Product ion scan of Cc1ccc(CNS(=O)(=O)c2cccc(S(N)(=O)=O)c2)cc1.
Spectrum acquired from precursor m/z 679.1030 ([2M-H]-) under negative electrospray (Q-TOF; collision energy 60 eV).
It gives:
intense, above 30% of base peak: 219.9743 [C6H6NO4S2-], 234.9851 [C6H7N2O4S2-], 339.0478 [C14H15N2O4S2-]
moderate, 5-30%: 156.0120 [C6H6NO2S-], 171.0236, 275.0858
faint, below 5%: 183.0234, 273.0703
